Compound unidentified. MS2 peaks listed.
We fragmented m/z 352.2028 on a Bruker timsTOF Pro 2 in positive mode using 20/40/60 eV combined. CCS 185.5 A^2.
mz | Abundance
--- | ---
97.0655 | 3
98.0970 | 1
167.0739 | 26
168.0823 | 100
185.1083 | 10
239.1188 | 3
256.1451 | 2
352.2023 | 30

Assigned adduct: [M+H]+. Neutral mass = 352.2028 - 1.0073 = 351.1955 Da.
Against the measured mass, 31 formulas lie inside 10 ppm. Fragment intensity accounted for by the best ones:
C14H25N9S +0.5 ppm, 96%
C21H25N3O2 +2.4 ppm, 100%
C14H22FN9O +6.8 ppm, 100%
C16H23F2N7 -7.9 ppm, 96%
Result: C21H25N3O2 (+2.4 ppm, RDBE 11). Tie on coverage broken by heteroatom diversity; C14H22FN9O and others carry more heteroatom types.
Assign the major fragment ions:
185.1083 C12H13N2+, loss of C9H13NO2
168.0823 C12H10N+, loss of C9H16N2O2
167.0739 C12H9N+, loss of C9H17N2O2
Substructures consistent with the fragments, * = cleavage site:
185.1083 *NC(c1ccccc1)c1ccccn1
168.0823 *C(c1ccccc1)c1ccccn1
167.0739 *C(c1ccccc1)c1ccccn1
With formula C21H25N3O2, the structure that explains the spectrum is O=C(CCNC(=O)C1CCCC1)NC(c1ccccc1)c1ccccn1.
The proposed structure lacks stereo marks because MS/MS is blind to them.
